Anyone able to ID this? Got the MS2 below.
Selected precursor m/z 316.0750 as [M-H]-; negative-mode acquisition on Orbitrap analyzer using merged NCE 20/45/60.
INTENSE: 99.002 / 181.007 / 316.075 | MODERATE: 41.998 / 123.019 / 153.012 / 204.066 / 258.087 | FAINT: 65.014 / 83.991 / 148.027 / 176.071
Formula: C15H15N3O3S
Rdbe: 10
Smiles: C1(=O)CC(C(=O)Nc2nccs2)CN1c1ccccc1OC
